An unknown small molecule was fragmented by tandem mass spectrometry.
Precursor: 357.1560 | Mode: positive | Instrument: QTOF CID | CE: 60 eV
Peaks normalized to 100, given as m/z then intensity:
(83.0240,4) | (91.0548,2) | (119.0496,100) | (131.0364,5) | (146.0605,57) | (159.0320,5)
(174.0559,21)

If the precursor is [M+H]+, then M = 357.1560 - 1.0073 = 356.1487 Da.
Accurate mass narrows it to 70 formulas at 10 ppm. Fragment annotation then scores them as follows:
C18H20N4O4 +0.8 ppm, 100%
C11H20N10O2S -1.2 ppm, 100%
C15H21FN4O5 -2.5 ppm, 100%
C13H21ClN8O2 +3.2 ppm, 100%
Equal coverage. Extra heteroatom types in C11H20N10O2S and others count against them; C18H20N4O4 stands (+0.8 ppm, RDBE 11).
Sub-formulas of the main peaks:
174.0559 C10H8NO2+, loss of C8H13N3O2
146.0605 C9H8NO+, loss of C9H13N3O3
83.0240 C3H3N2O+, loss of C15H18N2O3
Compound: COc1ccc2[nH]c(C(=O)N3CC(C)OC(c4nc(C)no4)C3)cc2c1; Formula: C18H20N4O4
